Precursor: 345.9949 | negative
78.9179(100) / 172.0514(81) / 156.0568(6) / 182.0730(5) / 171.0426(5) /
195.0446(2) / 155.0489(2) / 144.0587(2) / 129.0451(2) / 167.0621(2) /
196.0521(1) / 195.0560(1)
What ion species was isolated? [M-H]-
Which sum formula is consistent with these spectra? C13H10BrN5O2
Which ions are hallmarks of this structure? 78.9179 = bromide
Candidate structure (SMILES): c1(C)ccc(-n2cnnn2)cc1NC(=O)c1ccc(Br)o1
Which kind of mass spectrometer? Bruker timsTOF Pro 2
CE: 40 eV
Collision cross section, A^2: 179.8
